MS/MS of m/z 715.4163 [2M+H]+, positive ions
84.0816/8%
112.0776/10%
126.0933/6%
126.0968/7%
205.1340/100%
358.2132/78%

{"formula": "C20H27N3O3", "smiles": "CC(NC(=O)C1CCC1)C(=O)N1CCC(C(=O)Nc2ccccc2)CC1", "instrument": "Bruker timsTOF Pro 2", "collision_energy": "20/40/60 eV combined", "ccs": "267.7"}
